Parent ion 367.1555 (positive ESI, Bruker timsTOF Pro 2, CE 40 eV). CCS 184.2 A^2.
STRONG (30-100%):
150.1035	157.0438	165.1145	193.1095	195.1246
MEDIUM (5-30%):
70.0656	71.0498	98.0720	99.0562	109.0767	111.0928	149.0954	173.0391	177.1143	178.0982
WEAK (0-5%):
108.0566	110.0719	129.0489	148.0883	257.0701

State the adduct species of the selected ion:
[M+H]+
Identify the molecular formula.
C15H22N6O3S
Structure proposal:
CC(C)c1nc(S(=O)(=O)NC2CCCN(c3ccnn3C)C2=O)c[nH]1
